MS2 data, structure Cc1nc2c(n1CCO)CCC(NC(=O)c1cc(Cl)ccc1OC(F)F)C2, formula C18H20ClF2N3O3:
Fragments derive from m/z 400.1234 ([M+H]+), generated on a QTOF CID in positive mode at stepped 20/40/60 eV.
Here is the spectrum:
- 30-100%: 179.1187	400.1239 [C18H21ClF2N3O3+]
- 5-30%: 94.0654	120.0812 [C8H10N+]	135.0921 [C8H11N2+]	138.0920
- 0-5%: 67.0546	77.0389 [C6H5+]	109.0762 [C6H9N2+]	118.0654 [C8H8N+]	133.0765 [C8H9N2+]	153.1028 [C8H13N2O+]	156.9868	204.9865 [C8H4ClF2O2+]
